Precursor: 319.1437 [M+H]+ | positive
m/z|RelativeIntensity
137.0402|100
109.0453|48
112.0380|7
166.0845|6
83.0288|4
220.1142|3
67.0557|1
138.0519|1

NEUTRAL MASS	318.1355
FORMULA	C15H18F4N2O
DIAGNOSTIC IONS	109.0453 = fluorobenzyl
SMILES	Cc1ccc(F)cc1C(=O)NC1CCN(CC(F)(F)F)CC1
NAME	5-fluoro-2-methyl-N-[1-(2,2,2-trifluoroethyl)piperidin-4-yl]benzamide
INSTRUMENT	Bruker timsTOF Pro 2
COLLISION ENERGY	40 eV
